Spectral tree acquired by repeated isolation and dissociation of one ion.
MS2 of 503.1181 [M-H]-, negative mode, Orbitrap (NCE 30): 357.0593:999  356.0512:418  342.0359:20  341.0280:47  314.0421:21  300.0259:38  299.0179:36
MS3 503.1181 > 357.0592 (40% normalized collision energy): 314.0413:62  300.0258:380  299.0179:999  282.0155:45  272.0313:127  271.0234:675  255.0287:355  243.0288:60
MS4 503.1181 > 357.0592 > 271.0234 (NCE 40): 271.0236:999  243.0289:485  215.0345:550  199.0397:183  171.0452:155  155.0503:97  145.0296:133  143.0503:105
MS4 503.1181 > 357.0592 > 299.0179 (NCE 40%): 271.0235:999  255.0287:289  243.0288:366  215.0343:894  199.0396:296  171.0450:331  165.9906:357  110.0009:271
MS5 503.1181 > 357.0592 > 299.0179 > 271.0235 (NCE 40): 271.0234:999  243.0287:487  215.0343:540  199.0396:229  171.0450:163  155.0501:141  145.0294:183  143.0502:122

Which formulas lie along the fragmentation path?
C24H23O12- -(C6H10O4)-> C18H13O8- -(C4H6O2)-> C14H7O6-
C24H23O12- -(C6H10O4)-> C18H13O8- -(C3H6O)-> C15H7O7- -(CO)-> C14H7O6-
{"formula": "C24H24O12", "smiles": "Oc1ccc(-c2oc3c(OC(C)=O)c(OC)cc(O)c3c(=O)c2OC2OC(C)C(O)C(O)C2O)cc1"}
